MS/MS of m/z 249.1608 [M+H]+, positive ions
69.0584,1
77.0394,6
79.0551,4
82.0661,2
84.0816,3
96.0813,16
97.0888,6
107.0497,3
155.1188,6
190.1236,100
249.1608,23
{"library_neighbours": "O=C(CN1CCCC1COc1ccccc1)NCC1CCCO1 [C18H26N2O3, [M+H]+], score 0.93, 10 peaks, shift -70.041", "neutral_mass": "248.1525", "candidate_formulas": "C13H25ClO2 (-3.2 ppm), C14H20N2O2 (+4.2 ppm), C9H21ClN6 (+7.7 ppm); 7 CHNOPSFCl formulas within 10 ppm", "formula": "C14H20N2O2", "fragments": "190.1236 C12H16NO+; 155.1188 C8H15N2O+; 107.0497 C7H7O+; 97.0888 C6H11N+; 96.0813 C6H10N+; 84.0816 C5H10N+; 79.0551 C6H7+; 77.0394 C6H5+", "diagnostic_ions": "77.0394 = phenyl", "smiles": "CNC(=O)CN1CCCC1COc1ccccc1", "instrument": "Bruker timsTOF Pro 2", "collision_energy": "20/40/60 eV combined"}
